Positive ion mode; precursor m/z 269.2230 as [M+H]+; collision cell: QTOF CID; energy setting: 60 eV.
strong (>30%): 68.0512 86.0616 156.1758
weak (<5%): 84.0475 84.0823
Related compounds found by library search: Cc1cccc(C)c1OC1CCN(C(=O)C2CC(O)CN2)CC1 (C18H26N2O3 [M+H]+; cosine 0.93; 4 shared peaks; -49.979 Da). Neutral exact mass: 268.2151. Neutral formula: C15H28N2O2. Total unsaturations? 3. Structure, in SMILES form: C1NC(C(=O)N2CCC(CCC(C)C)CC2)CC1O.
